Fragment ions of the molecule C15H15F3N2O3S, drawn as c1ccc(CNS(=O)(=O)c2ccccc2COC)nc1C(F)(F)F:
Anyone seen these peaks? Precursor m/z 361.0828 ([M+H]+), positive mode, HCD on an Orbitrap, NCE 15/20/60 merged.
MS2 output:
185.027,100% C8H9O3S+; 91.054,89% C7H7+; 329.057,57% C14H12F3N2O2S+; 178.047,38%; 109.010,23% C6H5S+; 137.005,17% C7H5OS+; 140.030,15% C7H4F2N+; 155.016,14% C7H7O2S+
